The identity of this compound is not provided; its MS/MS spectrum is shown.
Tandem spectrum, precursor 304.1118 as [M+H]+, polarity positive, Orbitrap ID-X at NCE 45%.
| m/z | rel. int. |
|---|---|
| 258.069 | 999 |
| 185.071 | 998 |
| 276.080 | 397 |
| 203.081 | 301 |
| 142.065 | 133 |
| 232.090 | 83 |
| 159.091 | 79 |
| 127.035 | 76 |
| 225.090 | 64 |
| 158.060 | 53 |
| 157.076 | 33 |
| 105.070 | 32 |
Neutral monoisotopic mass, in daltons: 303.1041. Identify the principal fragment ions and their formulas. 276.080 C13H14N3O2S+, 258.069 C13H12N3OS+, 232.090 C12H14N3S+. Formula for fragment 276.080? C13H14N3O2S+. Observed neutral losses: C2H4 (ethylene) to 276.080; C2H6O (ethanol) to 258.069. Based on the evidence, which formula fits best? C15H17N3O2S. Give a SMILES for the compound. CCOC(=O)c1cnc(SC)nc1Nc1ccccc1C.
